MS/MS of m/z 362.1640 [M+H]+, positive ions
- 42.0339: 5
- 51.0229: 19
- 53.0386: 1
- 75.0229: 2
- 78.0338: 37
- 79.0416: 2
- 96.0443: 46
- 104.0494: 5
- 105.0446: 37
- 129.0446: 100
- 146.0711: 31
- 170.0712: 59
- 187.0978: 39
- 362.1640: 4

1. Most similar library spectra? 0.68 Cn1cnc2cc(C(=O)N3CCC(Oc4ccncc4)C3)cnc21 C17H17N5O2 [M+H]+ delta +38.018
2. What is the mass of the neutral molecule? 361.1572
3. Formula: C17H23N5O2S
4. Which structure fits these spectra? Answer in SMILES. Cc1nc(NC2CCCC2CNS(C)(=O)=O)cc(-c2ccccn2)n1
5. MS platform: Orbitrap ID-X, MSn scans merged into one pseudo-MS2
6. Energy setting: NCE 20/40/60 merged
